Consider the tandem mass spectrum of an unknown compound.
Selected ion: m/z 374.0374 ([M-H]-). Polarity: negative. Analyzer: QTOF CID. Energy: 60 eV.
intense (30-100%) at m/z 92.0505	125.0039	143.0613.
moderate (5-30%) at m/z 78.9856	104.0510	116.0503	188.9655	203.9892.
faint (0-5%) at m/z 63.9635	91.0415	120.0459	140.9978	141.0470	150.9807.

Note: [M-H]- assumed; M = 374.0374 + 1.0073 = 375.0447 Da.
Taking C17H14ClN3O3S from the 163 candidates at 10 ppm (+0.6 ppm error, RDBE 12).
Interpreting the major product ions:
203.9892 C7H7ClNO2S-, loss of C10H6N2O
143.0613 C9H7N2-, loss of C8H6ClNO3S
120.0459 C7H6NO-, loss of C10H7ClN2O2S
92.0505 C6H6N-, loss of C11H7ClN2O3S
78.9856 CH3O2S-, loss of C16H10ClN3O
Substructures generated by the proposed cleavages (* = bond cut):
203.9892 *Nc1ccc(Cl)c(S(C)(=O)=O)c1
143.0613 *c1cnn(-c2ccccc2)c1
78.9856 *S(C)(=O)=O
The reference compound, c1(S(C)(=O)=O)cc(NC(=O)c2cnn(-c3ccccc3)c2)ccc1Cl, has the formula C17H14ClN3O3S.
